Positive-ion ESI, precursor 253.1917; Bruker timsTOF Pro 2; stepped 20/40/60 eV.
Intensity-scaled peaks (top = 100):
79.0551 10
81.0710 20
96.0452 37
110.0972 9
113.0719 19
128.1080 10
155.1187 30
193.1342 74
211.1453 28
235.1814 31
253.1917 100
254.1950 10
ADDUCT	[M+H]+
FRAGMENTS	235.1814 C14H23N2O+, 193.1342 C11H17N2O+, 96.0452 C5H6NO+
NEUTRAL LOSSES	H2O (water) to 235.1814
FORMULA	C14H24N2O2
RDBE	4
GROUPS	alcohol; tertiary amine
SMILES	Cc1cc(CN(C(C)C)C2CCCCC2O)on1
